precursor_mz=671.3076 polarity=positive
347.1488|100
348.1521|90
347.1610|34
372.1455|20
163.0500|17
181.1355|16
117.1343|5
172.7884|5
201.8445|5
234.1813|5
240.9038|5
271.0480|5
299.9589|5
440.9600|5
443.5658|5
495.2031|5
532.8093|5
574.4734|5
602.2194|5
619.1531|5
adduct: [2M+Na]+
neutral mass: 324.1586
formula: C18H20N4O2
fragments: 347.1488 C18H20N4NaO2+
smiles: CN1CC(NC(=O)NCc2cccc(-c3cccnc3)c2)CC1=O
instrument: Bruker timsTOF Pro 2
collision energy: 60 eV
ccs: 244.2
